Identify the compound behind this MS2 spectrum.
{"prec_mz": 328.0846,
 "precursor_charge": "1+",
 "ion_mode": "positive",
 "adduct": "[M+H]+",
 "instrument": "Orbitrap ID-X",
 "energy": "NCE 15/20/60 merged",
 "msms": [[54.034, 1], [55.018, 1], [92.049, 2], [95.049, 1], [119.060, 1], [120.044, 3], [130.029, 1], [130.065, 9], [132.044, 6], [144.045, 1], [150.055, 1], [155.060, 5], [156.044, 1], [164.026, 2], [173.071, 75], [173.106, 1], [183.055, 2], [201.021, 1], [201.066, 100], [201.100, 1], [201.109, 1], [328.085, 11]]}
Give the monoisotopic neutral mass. 327.0775
Assign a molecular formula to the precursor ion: C17H15ClN3O2+
Which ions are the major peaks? 201.066 C11H9N2O2+; 173.071 C10H9N2O+; 155.060 C10H7N2+; 132.044 C8H6NO+; 130.065 C9H8N+
Assign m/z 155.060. C10H7N2+
Loss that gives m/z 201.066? C6H6ClN
What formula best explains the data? C17H14ClN3O2
Unsaturation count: 12
Anyone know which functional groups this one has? amide, benzene ring, pyrimidine, aryl chloride
Structure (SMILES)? c1cc(Cl)cc(NC(=O)CCc2nc(=O)c3ccccc3[nH]2)c1
